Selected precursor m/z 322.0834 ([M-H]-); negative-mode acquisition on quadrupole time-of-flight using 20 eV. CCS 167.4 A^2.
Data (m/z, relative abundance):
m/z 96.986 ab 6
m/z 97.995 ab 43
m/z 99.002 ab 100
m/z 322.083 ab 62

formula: C15H15F2N3OS
smiles: O=C1C(Sc2ncc[nH]2)CCCN1Cc1ccc(F)cc1F
